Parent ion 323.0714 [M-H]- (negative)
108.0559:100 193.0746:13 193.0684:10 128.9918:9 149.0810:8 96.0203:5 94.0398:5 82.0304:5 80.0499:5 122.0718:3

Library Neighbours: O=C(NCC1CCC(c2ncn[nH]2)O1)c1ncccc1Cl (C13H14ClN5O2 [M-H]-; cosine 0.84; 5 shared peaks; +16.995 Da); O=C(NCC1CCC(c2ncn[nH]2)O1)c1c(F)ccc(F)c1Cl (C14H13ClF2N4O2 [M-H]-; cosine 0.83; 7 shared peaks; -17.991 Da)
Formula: C14H14ClFN4O2
Fragments: 193.0746 C8H9N4O2-; 193.0684 C11H10FO2-; 128.9918 C6H3ClF-; 108.0559 C5H6N3-; 96.0203 C3H2N3O-; 94.0398 C4H4N3-; 82.0304 C4H4NO-; 80.0499 C5H6N-
Rdbe: 9
Name: 2-chloro-6-fluoro-N-{[(2R,5S)-5-(1H-1,2,4-triazol-5-yl)oxolan-2-yl]methyl}benzamide
Smiles: O=C(NCC1CCC(c2ncn[nH]2)O1)c1c(F)cccc1Cl
Instrument: Bruker timsTOF Pro 2
Collision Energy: 40 eV
Ccs: 238.8
